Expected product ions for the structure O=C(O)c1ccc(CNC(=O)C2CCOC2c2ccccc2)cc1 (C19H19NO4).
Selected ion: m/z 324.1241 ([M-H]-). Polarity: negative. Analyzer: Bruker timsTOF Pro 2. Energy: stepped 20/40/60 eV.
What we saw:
STRONG (>30%): m/z 324.125 / 280.135
MEDIUM (5-30%): m/z 252.104 / 190.088 / 174.093 / 162.056 / 119.050 / 117.071 / 84.046
WEAK (<5%): m/z 250.124 / 104.051
Ion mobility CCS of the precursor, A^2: 184.3
